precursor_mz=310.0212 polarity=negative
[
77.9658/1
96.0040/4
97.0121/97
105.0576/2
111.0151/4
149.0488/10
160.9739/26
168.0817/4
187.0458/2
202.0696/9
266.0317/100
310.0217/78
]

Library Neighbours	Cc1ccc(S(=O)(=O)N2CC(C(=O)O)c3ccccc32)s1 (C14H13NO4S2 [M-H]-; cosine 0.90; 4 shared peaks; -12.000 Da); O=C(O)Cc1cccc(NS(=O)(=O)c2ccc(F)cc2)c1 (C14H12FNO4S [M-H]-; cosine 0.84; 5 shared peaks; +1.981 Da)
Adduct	[M-H]-
Formula	C13H13NO4S2
Neutral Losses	CO2 (carbon dioxide) to 266.0317
Smiles	c1(C)cccc(C(=O)O)c1NS(=O)(=O)c1ccc(C)s1
Name	3-methyl-2-(5-methylthiophene-2-sulfonamido)benzoic acid
Instrument	Bruker timsTOF Pro 2
Collision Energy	stepped 20/40/60 eV
Ccs	161.4
